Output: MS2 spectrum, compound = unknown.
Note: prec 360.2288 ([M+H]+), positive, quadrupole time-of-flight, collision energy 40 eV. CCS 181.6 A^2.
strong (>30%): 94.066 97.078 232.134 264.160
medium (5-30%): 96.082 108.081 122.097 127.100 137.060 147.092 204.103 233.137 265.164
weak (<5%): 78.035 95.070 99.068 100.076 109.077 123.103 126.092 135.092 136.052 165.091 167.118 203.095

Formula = C20H29N3O3
Groups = methoxy; tertiary amine; benzene ring; pyrrolidine; imidazole
Smiles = CCOc1ccccc1OCCN1CC(OC)CC1c1nc(C)c(C)[nH]1
